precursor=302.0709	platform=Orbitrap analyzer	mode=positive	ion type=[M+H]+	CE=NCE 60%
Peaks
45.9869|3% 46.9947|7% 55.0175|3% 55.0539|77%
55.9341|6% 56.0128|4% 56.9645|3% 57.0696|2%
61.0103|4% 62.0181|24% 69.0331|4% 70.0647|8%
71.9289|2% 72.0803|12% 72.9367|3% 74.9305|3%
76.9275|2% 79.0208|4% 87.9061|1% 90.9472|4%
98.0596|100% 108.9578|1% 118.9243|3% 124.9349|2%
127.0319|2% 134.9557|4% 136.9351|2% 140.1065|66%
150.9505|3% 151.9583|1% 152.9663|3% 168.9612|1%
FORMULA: C14H17Cl2NO2
SMILES: O=C(CCCOc1ccc(Cl)cc1Cl)N1CCCC1
